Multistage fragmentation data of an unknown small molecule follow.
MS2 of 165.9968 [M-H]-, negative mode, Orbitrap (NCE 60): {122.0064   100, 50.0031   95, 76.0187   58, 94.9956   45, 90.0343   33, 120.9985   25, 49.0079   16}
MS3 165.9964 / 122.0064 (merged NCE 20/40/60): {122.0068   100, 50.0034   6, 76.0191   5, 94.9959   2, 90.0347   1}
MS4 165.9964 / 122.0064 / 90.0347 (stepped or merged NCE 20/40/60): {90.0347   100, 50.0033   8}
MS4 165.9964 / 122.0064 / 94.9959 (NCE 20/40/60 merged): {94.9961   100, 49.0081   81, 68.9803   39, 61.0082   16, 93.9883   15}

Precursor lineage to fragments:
C7H4NO2S-, minus CO2 gives C6H4NS-, minus S gives C6H4N-
C7H4NO2S-, minus CO2 gives C6H4NS-, minus CHN gives C5H3S-
FORMULA	C7H5NO2S
SMILES	N#CCc1ccsc1C(=O)O
NAME	3-(cyanomethyl)thiophene-2-carboxylic acid
